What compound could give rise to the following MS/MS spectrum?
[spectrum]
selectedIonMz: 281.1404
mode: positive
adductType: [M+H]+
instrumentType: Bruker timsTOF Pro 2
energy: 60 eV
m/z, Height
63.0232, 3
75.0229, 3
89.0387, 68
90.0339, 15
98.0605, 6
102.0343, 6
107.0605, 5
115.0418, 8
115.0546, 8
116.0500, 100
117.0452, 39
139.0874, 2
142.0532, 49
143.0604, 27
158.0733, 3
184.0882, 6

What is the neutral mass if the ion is [M+H]+? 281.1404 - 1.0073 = 280.1331 Da.
Candidate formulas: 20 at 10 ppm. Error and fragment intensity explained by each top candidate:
C13H17FN4O2 -1.5 ppm, 98%
C16H16N4O +2.5 ppm, 100%
C14H21N2O2P -3.4 ppm, 100%
C13H20N4OS -9.5 ppm, 98%
Parsimony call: C16H16N4O (+2.5 ppm, RDBE 11) beats C14H21N2O2P, which covers the fragments equally but needs more heteroatom kinds.
Top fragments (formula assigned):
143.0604 C9H7N2+, loss of C7H10N2O
142.0532 C9H6N2+, loss of C7H11N2O
117.0452 C7H5N2+, loss of C9H12N2O
107.0605 C6H7N2+, loss of C10H10N2O
102.0343 C7H4N+, loss of C9H13N3O
90.0339 C6H4N+, loss of C10H13N3O
Answer: C16H16N4O, CCc1cc(Oc2ccc(-n3cccn3)cc2)nc(C)n1
